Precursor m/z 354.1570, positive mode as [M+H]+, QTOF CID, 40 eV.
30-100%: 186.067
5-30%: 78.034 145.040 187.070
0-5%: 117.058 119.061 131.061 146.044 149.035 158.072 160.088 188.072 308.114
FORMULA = C18H19N5O3
SMILES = CCOC(=O)c1cc(NC(=O)c2cnn(-c3ccccn3)c2C)cn1C
